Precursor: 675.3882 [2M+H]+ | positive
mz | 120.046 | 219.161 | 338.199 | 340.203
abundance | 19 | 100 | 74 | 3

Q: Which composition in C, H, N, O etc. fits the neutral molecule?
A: C19H23N5O
Q: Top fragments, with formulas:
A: 338.199 C19H24N5O+; 219.161 C12H19N4+; 120.046 C7H6NO+
Q: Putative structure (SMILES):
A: O=C(Cc1ccncc1)N1CC(c2nc(C3CC3)n[nH]2)C(C2CC2)C1
Q: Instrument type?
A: Bruker timsTOF Pro 2
Q: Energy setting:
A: 20/40/60 eV combined
Q: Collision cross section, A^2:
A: 254.2
